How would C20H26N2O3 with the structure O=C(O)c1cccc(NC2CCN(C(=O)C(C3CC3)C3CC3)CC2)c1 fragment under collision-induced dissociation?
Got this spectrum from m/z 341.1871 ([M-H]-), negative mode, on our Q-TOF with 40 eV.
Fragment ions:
>30% at m/z 118.066 [C8H8N-], 138.092 [C8H12NO-], 92.051 [C6H6N-], 175.125 [C11H15N2-].
5-30% at m/z 146.098 [C10H12N-], 121.066 [C8H9O-], 116.051 [C8H6N-], 144.081 [C10H10N-].
<5% at m/z 173.108 [C11H13N2-].
